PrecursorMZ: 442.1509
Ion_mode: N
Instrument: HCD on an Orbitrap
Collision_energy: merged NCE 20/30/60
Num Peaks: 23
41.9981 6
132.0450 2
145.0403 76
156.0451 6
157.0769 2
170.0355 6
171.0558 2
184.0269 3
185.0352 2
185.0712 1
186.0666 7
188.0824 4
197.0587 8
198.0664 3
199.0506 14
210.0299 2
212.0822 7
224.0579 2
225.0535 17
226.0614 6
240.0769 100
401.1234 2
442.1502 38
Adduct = [M-H]-
Formula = C24H21N5O4
Class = Benzodiazines
Groups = lactam; alcohol; tertiary amine; benzene ring; pyrimidine
Smiles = CC1C(=O)N2c3ccccc3C3(O)CC4C(=O)NC(C)(c5nc6ccccc6c(=O)n54)N1C23
Name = BRD-K35234321-001-01-9
